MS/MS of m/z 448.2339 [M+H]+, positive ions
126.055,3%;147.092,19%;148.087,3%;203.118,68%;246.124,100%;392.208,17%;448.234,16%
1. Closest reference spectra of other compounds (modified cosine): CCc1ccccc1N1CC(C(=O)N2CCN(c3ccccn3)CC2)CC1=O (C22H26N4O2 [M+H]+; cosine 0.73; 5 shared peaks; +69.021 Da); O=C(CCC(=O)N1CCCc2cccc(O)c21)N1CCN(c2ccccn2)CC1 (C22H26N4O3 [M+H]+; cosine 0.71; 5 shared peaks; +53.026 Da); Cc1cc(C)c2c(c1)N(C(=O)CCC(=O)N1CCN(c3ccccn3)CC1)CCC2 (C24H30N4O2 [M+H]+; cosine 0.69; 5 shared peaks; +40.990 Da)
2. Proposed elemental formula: C25H29N5O3
3. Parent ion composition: C25H30N5O3+
4. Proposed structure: CCC(=O)N1CCc2cc(N3CC(C(=O)N4CCN(c5ccccn5)CC4)CC3=O)ccc21
5. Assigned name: 1-(1-PROPANOYL-2,3-DIHYDRO-1H-INDOL-5-YL)-4-[4-(PYRIDIN-2-YL)PIPERAZINE-1-CARBONYL]PYRROLIDIN-2-ONE
6. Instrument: Orbitrap ID-X
7. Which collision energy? 30% (normalized)
